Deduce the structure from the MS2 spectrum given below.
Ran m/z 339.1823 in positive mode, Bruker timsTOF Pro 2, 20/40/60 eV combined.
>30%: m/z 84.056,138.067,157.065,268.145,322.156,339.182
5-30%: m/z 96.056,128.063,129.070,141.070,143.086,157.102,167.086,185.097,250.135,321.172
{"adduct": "[M+H]+", "precursor_ion": "C19H23N4O2+", "fragments": "322.156 C19H20N3O2+, 268.145 C16H18N3O+, 157.065 C11H9O+, 138.067 C6H8N3O+, 84.056 C3H6N3+", "formula": "C19H22N4O2", "groups": "amide; benzene ring; pyrazole", "smiles": "NC(=O)CCn1ccc(NC(=O)C2CC23CCCc2ccccc23)n1"}
